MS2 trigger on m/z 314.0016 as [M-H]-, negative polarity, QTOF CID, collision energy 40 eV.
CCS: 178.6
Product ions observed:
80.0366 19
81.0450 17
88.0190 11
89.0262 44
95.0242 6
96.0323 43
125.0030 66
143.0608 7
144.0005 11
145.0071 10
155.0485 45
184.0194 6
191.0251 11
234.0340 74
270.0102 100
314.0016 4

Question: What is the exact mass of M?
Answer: 315.0081
Question: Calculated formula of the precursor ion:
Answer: C11H9ClN3O4S-
Question: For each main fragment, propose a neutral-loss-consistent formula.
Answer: 270.0102 C10H9ClN3O2S-, 234.0340 C10H8N3O2S-, 81.0450 C4H5N2-
Question: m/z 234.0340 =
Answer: C10H8N3O2S-
Question: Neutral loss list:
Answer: CO2 (carbon dioxide) to 270.0102
Question: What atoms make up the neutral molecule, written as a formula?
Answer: C11H10ClN3O4S
Question: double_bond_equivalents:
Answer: 8
Question: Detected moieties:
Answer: carboxylic acid; aniline nitrogen; sulfonamide; benzene ring; imidazole; aryl chloride
Question: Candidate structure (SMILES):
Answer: Cn1cnc(S(=O)(=O)Nc2ccc(C(=O)O)c(Cl)c2)c1
